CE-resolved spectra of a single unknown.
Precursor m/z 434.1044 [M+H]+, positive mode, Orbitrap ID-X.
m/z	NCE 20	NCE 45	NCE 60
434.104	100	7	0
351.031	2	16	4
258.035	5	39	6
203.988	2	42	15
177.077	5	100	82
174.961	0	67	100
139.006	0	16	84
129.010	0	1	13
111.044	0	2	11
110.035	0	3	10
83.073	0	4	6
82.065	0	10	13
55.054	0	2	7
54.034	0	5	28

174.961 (C6H4ClO2S+) becomes the base peak at high energy, while 434.104 (C19H21ClN5O3S+) holds that role at low energy.
Key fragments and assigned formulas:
258.035 C11H13ClNO2S+; 203.988 C7H7ClNO2S+; 177.077 C8H9N4O+; 174.961 C6H4ClO2S+; 82.065 C5H8N+; 54.034 C3H4N+
Which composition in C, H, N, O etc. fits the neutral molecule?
C19H20ClN5O3S
Annotation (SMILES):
O=S(=O)(c1ccccc1Cl)N1CCC(COc2ccc3nnc(C4CC4)n3n2)C1
Which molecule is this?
1-(2-chlorobenzenesulfonyl)-3-[({3-cyclopropyl-[1,2,4]triazolo[4,3-b]pyridazin-6-yl}oxy)methyl]pyrrolidine
